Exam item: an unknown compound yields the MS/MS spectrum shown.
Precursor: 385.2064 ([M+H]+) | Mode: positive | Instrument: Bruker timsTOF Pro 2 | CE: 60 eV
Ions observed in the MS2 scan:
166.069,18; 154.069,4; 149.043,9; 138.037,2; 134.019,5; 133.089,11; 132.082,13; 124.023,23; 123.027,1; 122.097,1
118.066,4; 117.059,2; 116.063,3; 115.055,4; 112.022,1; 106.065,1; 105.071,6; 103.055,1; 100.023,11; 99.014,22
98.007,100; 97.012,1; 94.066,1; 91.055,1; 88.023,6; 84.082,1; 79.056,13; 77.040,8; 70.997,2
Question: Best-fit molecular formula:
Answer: C21H28N4OS
Question: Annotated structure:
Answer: O=C(Nc1ccccc1)NC1CCN(Cc2cnc(C3CCCC3)s2)CC1
